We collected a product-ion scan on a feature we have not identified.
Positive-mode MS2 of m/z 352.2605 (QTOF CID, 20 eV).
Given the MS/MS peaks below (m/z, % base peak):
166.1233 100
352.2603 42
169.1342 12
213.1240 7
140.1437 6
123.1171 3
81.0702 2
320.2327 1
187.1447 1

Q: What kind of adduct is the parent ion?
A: [M+H]+
Q: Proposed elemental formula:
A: C19H33N3O3
Q: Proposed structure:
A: C1CCCC2C1CC(C)N2C(=O)NC1CCN(C(=O)CCOC)CC1
